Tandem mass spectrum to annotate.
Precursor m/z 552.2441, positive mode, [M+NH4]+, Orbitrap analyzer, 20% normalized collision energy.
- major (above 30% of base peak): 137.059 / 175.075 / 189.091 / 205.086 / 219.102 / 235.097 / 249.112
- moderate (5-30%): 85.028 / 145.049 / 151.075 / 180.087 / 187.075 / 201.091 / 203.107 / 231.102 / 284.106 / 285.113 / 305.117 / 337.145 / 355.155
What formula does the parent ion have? C27H38NO11+
Determine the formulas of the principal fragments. 249.112 C14H17O4+; 235.097 C13H15O4+; 189.091 C12H13O2+; 175.075 C11H11O2+; 137.059 C8H9O2+
Formula: C27H34O11
Rings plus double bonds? 11
Can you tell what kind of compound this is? Lignans, neolignans and related compounds > Lignan glycosides
Where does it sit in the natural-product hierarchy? Shikimates and Phenylpropanoids; Lignans; Furofuranoid lignans
Anyone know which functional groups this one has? alcohol; methoxy; glycoside; benzene ring
Identified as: Phillyrin
Give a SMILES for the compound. COc1ccc(C2OCC3C(c4ccc(OC5OC(CO)C(O)C(O)C5O)c(OC)c4)OCC23)cc1OC
